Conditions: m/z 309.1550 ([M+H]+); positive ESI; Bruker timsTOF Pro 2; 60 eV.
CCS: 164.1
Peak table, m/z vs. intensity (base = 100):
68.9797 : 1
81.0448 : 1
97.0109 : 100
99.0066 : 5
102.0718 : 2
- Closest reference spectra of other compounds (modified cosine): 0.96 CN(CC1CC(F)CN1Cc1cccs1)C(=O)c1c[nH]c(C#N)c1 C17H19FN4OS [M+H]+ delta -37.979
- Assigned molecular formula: C15H21FN4S
- Which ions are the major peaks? 97.0109 C5H5S+
- List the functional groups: tertiary amine, pyrrolidine, thiophene, imidazole
- Elucidated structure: CN(Cc1ncc[nH]1)CC1CC(F)CN1Cc1cccs1
